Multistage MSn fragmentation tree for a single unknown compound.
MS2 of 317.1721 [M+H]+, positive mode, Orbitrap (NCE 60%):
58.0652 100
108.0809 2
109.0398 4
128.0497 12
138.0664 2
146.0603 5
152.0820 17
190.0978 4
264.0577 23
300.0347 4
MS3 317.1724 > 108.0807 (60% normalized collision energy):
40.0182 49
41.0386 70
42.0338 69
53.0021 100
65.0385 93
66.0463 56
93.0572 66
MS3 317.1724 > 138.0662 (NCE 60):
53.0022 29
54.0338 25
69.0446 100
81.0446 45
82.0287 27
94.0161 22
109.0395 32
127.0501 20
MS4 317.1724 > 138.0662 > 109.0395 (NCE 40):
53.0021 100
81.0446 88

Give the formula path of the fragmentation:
C15H21N6O2+ -(C8H11N5O2)-> C7H10N+
C15H21N6O2+ -(C9H13N3O)-> C6H8N3O+ -(CH3N)-> C5H5N2O+
Neutral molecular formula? C15H20N6O2. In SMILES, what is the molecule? COc1ccnc(N2CC3CN(Cc4nc(C)no4)CC3C2)n1.
